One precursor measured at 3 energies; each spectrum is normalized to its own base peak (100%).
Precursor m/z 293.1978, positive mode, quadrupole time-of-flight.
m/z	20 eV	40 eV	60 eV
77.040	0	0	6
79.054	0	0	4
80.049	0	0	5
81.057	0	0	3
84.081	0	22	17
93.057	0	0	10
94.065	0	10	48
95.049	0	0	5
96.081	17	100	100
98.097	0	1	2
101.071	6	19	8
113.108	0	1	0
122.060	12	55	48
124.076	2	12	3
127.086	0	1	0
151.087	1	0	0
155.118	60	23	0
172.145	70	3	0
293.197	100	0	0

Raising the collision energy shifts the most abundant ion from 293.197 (C15H25N4O2+) to 96.081 (C6H10N+).
Q: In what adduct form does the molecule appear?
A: [M+H]+
Q: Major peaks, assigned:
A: 172.145 C8H18N3O+; 155.118 C8H15N2O+; 124.076 C7H10NO+; 122.060 C7H8NO+; 101.071 C4H9N2O+; 96.081 C6H10N+; 94.065 C6H8N+; 84.081 C5H10N+
Q: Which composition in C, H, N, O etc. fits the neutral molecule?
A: C15H24N4O2
Q: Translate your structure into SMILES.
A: CNC(=O)CN1CCC(NCc2nc(C)ccc2O)CC1
